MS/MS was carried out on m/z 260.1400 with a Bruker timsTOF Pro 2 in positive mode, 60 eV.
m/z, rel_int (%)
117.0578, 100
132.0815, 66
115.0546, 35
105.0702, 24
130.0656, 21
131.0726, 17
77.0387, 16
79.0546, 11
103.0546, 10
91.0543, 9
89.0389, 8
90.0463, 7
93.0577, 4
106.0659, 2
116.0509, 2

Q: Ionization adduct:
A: [M+H]+
Q: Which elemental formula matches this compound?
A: C14H17N3O2
Q: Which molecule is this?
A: 4-[2-(2,3-dihydro-1H-indol-1-yl)acetyl]piperazin-2-one
Q: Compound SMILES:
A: O=C1CN(C(=O)CN2CCc3ccccc32)CCN1
